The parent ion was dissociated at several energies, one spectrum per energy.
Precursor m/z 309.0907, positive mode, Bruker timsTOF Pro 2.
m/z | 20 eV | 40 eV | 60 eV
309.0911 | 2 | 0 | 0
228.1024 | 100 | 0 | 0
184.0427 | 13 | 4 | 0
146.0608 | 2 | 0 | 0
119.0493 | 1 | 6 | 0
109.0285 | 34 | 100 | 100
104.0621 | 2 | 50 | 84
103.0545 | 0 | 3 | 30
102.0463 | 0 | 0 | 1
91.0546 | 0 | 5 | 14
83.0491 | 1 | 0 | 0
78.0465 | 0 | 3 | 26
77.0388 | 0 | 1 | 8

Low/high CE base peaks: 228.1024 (C14H14NO2+) / 109.0285 (C6H5O2+).
Question: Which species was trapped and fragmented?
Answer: [M+H]+
Question: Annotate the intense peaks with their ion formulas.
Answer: 228.1024 C14H14NO2+, 184.0427 C8H10NO2S+, 109.0285 C6H5O2+, 104.0621 C8H8+, 103.0545 C8H7+, 91.0546 C7H7+, 78.0465 C6H6+
Question: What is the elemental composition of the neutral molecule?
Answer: C14H16N2O4S
Question: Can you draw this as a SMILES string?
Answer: Cc1occc1C(=O)NCc1ccc(CS(N)(=O)=O)cc1
